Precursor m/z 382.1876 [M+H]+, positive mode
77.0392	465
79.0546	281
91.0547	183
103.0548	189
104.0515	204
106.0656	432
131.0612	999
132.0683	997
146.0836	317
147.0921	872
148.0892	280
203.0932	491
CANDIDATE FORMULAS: C20H23N5O3 (+0.6 ppm), C9H26ClF2N9O3 (-3.1 ppm), C18H28N3O4P (-3.7 ppm), C14H25F2N5O5 (-5.4 ppm); 60 CHNOPSFCl formulas within 10 ppm
FORMULA: C20H23N5O3
DIAGNOSTIC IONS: 91.0547 = benzyl/tropylium; 77.0392 = phenyl
SMILES: COc1ccc2c(c1)OCC(NC(=O)c1cc(-c3c(C)nn(C)c3C)n[nH]1)C2
INSTRUMENT: Bruker timsTOF Pro 2
COLLISION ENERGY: 60 eV
CCS: 203.7
